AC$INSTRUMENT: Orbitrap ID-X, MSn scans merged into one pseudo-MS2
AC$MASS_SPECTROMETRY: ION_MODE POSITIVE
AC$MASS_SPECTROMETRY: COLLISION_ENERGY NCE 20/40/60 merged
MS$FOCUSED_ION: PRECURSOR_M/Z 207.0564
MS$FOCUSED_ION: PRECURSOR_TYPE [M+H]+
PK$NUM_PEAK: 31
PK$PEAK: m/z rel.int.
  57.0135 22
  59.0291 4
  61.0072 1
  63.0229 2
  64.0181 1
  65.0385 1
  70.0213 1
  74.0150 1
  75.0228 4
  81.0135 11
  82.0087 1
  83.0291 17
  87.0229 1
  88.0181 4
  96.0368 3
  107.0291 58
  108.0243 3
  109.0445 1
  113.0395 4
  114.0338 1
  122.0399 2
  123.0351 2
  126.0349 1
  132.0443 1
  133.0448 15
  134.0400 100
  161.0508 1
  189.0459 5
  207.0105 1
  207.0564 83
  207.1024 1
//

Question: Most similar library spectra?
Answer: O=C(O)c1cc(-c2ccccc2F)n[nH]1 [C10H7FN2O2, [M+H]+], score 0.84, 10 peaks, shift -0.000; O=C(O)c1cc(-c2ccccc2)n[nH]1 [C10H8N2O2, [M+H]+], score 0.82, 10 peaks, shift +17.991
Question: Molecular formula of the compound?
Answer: C10H7FN2O2
Question: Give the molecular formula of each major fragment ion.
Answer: 189.0459 C10H6FN2O+; 75.0228 C6H3+
Question: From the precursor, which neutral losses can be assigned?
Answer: H2O (water) to 189.0459
Question: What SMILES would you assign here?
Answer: O=C(O)c1cc(-c2ccc(F)cc2)n[nH]1
